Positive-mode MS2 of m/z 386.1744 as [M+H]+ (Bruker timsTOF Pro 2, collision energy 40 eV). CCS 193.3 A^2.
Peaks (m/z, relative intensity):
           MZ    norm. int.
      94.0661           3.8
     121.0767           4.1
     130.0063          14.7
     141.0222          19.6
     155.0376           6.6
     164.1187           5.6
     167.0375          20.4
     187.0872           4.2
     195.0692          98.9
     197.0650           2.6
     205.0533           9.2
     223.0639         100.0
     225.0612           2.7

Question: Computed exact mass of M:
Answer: 385.1669
Question: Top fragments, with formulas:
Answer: 223.0639 C11H12ClN2O+; 205.0533 C11H10ClN2+; 195.0692 C10H12ClN2+; 187.0872 C11H11N2O+; 167.0375 C8H8ClN2+; 164.1187 C9H14N3+; 155.0376 C7H8ClN2+; 141.0222 C6H6ClN2+
Question: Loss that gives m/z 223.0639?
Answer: C9H13N3
Question: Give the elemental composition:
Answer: C20H24ClN5O
Question: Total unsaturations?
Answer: 11
Question: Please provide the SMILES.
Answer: O=C(C1CCCN(c2ncccc2Cl)C1)N1CCN(c2ccccn2)CC1
